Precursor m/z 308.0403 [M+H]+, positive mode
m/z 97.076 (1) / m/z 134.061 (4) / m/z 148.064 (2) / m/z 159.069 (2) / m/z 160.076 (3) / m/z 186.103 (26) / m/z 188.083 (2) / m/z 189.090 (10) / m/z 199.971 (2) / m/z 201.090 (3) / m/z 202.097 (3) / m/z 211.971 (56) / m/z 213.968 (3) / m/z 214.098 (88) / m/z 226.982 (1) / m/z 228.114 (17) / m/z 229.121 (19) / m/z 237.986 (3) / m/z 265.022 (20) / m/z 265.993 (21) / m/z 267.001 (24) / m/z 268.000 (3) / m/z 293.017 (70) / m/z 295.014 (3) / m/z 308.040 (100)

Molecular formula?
C13H14BrN3O
What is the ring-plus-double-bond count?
8
functional_groups:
methoxy; benzene ring; aryl bromide
Structure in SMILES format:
COc1ccc(-c2nnc3n2CCCC3)cc1Br
Which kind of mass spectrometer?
Bruker timsTOF Pro 2
Which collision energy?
40 eV
